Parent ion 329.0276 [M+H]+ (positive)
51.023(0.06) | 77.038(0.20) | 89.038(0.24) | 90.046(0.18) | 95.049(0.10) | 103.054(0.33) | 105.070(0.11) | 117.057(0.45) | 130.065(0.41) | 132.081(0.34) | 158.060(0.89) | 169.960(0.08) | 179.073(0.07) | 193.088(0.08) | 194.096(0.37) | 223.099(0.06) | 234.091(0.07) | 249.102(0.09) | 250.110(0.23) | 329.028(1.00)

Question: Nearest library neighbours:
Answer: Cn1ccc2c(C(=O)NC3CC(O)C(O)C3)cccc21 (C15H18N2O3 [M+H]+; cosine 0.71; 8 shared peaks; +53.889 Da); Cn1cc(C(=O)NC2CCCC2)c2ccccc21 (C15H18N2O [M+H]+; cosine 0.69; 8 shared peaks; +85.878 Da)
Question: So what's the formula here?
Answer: C16H13BrN2O
Question: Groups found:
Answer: lactam, benzene ring, aryl bromide
Question: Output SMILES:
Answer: Cc1ccc(C2C=NN(c3ccc(Br)cc3)C2=O)cc1
Question: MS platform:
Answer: Orbitrap ID-X, MSn scans merged into one pseudo-MS2
Question: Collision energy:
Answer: merged NCE 20/40/45/60
